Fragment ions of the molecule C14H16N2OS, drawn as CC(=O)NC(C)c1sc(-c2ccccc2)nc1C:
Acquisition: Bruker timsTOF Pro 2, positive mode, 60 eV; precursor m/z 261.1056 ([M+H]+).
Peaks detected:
[73.0111,10]
[77.0394,31] (C6H5+)
[82.0656,3]
[84.0039,3]
[90.0464,2]
[91.0546,4]
[97.0106,3]
[99.0266,3]
[100.0218,2] (C4H6NS+)
[104.0498,100]
[121.0111,52]
[130.0656,3]
[176.0534,38] (C10H10NS+)
[188.0533,3] (C11H10NS+)
[202.0687,16] (C12H12NS+)
[203.0676,6]
Ion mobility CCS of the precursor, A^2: 160.1
